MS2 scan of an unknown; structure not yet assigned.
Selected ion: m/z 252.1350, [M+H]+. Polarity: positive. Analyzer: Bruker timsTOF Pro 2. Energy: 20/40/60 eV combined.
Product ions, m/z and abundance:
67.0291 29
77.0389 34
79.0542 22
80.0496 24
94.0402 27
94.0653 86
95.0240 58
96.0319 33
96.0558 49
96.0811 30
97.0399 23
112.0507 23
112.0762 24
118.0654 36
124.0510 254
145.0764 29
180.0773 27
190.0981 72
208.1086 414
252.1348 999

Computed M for [M+H]+: 252.1350 - 1.0073 = 251.1277
10 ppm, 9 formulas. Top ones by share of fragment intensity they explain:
C12H17N3O3 +2.9 ppm, 100%
C10H22NO4P -3.7 ppm, 44%
C10H19F2N3S +3.8 ppm, 53%
C7H18ClN7O +6.3 ppm, 46%
C10H14FN7 -7.0 ppm, 66%
m/z 208.1086 fits C12H17N3O3 (as C10H14N3O2+) and rules out C10H14FN7.
Of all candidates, C12H17N3O3 explains the product ions best (+2.9 ppm, RDBE 6).
Assign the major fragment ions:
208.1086 C10H14N3O2+, loss of C2H4O
190.0981 C10H12N3O+, loss of C2H6O2
124.0510 C5H6N3O+, loss of C7H12O2
95.0240 C4H3N2O+, loss of C8H15NO2
94.0653 C6H8N+, loss of C6H10N2O3
Structural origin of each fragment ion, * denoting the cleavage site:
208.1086 *Oc1cncc(N2CC(O)C3(CC3)C2)n1
190.0981 *c1cncc(N2CC(O)C3(CC3)C2)n1
95.0240 *Oc1cncc(*)n1
94.0653 *C1CN(*)CC12CC2
Identified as OCCOc1cncc(N2CC(O)C3(CC3)C2)n1 (molecular formula C12H17N3O3).
